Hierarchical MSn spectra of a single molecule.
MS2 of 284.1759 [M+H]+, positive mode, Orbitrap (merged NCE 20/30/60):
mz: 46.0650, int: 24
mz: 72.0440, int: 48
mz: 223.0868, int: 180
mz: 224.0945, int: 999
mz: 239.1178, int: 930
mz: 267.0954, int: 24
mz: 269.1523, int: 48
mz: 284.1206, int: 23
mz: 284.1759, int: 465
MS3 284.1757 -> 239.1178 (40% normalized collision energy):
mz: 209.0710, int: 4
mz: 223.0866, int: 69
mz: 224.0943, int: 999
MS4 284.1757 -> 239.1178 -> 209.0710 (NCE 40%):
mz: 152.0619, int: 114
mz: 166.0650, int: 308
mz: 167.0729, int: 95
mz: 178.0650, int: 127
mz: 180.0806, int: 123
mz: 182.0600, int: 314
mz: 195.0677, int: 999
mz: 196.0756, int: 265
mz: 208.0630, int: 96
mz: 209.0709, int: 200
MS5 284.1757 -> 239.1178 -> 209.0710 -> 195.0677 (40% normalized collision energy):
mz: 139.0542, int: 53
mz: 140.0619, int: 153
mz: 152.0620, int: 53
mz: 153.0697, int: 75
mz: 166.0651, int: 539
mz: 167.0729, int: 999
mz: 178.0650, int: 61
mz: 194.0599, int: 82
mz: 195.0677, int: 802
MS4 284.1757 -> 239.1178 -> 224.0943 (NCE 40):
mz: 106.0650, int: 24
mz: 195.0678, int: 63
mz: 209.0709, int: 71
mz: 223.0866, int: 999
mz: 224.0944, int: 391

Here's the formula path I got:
C17H22N3O+ -(C2H7N)-> C15H15N2O+ -(C2H6)-> C13H9N2O+ -(N)-> C13H9NO+
C17H22N3O+ -(C2H7N)-> C15H15N2O+ -(CH3)-> C14H12N2O+
Provide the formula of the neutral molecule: C17H21N3O
Assigned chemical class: Benzene and substituted derivatives / Biphenyls and derivatives
Write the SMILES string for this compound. CN(C)C(=O)Nc1cccc(-c2ccc(N(C)C)cc2)c1
Best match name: Atglistatin
